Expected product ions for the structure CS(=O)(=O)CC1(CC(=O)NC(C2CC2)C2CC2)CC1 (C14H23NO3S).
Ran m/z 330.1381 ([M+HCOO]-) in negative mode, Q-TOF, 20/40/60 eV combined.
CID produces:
* 132.0249 = 17.4
* 147.0475 = 21.0
* 284.1326 = 100.0
* 284.1459 = 23.3
